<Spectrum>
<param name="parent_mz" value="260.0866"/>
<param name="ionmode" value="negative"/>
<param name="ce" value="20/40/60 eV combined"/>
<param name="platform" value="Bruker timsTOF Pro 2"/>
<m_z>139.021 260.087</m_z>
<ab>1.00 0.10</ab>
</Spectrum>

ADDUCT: [M-H]-
FORMULA: C13H15N3OS
PRECURSOR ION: C13H14N3OS-
GROUPS: methoxy, thioether, benzene ring
SMILES: COc1ccc(CSc2nnc(C3CC3)[nH]2)cc1
NAME: 3-cyclopropyl-5-{[(4-methoxyphenyl)methyl]sulfanyl}-4H-1,2,4-triazole
